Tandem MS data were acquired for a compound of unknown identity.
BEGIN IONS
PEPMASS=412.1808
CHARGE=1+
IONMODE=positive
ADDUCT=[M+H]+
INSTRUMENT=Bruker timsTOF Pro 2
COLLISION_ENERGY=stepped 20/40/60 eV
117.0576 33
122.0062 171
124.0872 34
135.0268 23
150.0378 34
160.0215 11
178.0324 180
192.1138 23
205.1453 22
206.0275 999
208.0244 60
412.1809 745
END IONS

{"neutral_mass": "411.1729", "precursor_ion": "C21H26N5O2S+", "formula": "C21H25N5O2S", "smiles": "C1CC(c2nnc3n2CCCC3)CCN1C(=O)c1ccc2c(c1)NC(=O)C(C)S2"}
